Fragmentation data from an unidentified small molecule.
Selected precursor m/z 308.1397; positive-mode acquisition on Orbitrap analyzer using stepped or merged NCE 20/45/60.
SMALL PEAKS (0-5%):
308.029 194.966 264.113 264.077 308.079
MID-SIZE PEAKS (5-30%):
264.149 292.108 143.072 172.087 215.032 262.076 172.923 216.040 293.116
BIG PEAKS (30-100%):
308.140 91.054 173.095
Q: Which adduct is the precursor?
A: [M+H]+
Q: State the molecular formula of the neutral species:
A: C18H17N3O2
Q: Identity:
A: 3-methoxy-4-(2-methyl-5,6-dihydropyrazolo[1,5-c]quinazolin-5-yl)phenol
Q: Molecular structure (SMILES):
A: COc1cc(O)ccc1C1Nc2ccccc2-c2cc(C)nn21
